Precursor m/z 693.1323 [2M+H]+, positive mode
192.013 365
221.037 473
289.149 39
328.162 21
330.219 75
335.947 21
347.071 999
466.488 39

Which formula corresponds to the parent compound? C16H14N2O5S
Which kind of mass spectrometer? Bruker timsTOF Pro 2
Energy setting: 20 eV
CCS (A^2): 263.3
